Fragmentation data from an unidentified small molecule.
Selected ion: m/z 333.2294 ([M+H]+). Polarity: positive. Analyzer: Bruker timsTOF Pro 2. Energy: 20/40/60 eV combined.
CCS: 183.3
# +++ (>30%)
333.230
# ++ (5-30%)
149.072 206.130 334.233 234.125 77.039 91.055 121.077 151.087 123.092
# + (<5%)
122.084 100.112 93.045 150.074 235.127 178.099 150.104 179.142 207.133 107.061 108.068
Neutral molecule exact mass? 332.2212. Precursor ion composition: C18H29N4O2+. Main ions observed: 234.125 C12H16N3O2+; 206.130 C11H16N3O+; 149.072 C8H9N2O+. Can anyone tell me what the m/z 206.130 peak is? C11H16N3O+. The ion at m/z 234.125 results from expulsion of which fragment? C6H13N. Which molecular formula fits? C18H28N4O2. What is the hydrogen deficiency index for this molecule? 7. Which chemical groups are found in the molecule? amide. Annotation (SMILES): C(=O)(c1cc(CC)nnc1C)N(CC)CC(=O)N1CCCCCC1.
